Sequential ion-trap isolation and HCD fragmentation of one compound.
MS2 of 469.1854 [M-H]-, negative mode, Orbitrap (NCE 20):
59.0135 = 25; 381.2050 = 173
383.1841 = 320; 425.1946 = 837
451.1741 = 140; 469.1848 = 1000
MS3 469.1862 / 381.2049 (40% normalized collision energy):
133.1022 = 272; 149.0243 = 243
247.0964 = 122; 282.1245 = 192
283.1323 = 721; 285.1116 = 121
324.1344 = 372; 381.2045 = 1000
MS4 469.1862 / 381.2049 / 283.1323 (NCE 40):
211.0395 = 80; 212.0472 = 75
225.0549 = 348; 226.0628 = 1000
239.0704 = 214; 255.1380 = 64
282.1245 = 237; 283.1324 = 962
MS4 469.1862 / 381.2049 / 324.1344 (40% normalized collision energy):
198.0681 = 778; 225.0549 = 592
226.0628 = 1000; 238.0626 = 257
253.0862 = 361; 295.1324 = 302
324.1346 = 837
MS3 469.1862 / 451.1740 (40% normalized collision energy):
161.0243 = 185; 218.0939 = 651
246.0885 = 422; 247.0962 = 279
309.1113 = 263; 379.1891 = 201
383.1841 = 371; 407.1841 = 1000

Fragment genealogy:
C26H29O8-, minus C2O4 gives C24H29O4-, minus C6H10O gives C18H19O3-
C26H29O8-, minus C2O4 gives C24H29O4-, minus C4H9 gives C20H20O4-
C26H29O8-, minus H2O gives C26H27O7-
{"formula": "C26H30O8", "np_class": "Polyketides > Aromatic polyketides", "smiles": "c1(O)cc2c(c(CCCCC)c1C(=O)O)Oc1cc(O)cc(CC(=O)CCCCC)c1C(=O)O2", "name": "Physodic acid"}
